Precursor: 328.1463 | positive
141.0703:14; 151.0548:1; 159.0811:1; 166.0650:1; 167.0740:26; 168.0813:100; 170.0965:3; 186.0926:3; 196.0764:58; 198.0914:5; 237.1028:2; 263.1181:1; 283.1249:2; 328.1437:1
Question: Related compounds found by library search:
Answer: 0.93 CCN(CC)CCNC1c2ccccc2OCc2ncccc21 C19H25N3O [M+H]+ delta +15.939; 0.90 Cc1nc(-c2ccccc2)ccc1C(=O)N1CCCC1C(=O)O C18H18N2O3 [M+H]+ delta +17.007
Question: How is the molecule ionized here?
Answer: [M+H]+
Question: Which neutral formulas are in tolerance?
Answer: C18H18FN3O2 (+2.2 ppm), C16H23FNO3P (-2.9 ppm), C11H23F2N5S2 (+8.3 ppm); 41 CHNOPSFCl formulas within 10 ppm
Question: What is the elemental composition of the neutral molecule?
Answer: C18H18FN3O2
Question: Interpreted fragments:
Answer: 198.0914 C13H12NO+, 168.0813 C12H10N+
Question: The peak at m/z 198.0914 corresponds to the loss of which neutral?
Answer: C5H7FN2O
Question: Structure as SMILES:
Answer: Cc1cccc(-c2cncc(C(=O)N3CC(F)CC3C(N)=O)c2)c1
Question: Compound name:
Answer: (2S,4R)-4-fluoro-1-[5-(3-methylphenyl)pyridine-3-carbonyl]pyrrolidine-2-carboxamide
Question: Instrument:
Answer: Bruker timsTOF Pro 2
Question: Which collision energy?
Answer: 40 eV
Question: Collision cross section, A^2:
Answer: 257.4
